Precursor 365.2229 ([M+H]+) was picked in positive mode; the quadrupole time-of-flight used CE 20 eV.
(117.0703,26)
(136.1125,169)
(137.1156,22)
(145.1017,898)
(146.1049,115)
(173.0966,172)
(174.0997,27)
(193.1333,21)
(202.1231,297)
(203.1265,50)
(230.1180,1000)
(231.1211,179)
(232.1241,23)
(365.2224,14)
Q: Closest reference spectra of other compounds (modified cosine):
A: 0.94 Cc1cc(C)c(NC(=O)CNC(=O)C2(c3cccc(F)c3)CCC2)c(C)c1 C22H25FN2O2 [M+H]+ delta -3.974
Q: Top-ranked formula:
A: C23H28N2O2
Q: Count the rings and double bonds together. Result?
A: 11
Q: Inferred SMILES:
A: Cc1cccc(C2(C(=O)NCC(=O)Nc3c(C)cc(C)cc3C)CCC2)c1
